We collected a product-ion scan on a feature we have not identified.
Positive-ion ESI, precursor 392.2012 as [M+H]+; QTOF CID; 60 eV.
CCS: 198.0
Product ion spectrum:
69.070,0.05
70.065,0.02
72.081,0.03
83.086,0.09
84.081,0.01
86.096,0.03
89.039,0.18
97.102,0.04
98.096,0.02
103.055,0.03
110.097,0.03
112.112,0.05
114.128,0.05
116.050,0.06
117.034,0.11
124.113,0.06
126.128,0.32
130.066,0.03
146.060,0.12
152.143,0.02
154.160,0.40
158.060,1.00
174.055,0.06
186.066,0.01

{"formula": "C20H29N3O3S", "smiles": "Cc1nc(-c2ccc(S(=O)(=O)NC(C)CN3CC(C)CC(C)C3)cc2)co1", "name": "N-[1-(3,5-dimethylpiperidin-1-yl)propan-2-yl]-4-(2-methyl-1,3-oxazol-4-yl)benzene-1-sulfonamide"}
